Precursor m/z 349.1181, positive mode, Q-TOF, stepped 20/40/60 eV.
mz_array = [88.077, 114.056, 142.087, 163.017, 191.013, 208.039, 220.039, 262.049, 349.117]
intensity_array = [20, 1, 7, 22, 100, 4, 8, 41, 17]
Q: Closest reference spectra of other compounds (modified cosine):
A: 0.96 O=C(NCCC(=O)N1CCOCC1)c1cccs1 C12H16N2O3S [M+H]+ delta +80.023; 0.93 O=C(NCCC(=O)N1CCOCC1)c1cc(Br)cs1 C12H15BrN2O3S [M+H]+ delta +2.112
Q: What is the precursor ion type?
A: [M+H]+
Q: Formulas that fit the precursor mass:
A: C17H20ClF3O2 (+1.2 ppm), C13H21F4O4P (-1.5 ppm), C15H16F4N2O3 (+3.2 ppm); 99 CHNOPSFCl formulas within 10 ppm
Q: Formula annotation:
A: C15H16F4N2O3
Q: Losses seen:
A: C4H9NO (morpholine) to 262.049
Q: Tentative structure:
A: O=C(NCCC(=O)N1CCOCC1)c1ccc(F)c(C(F)(F)F)c1
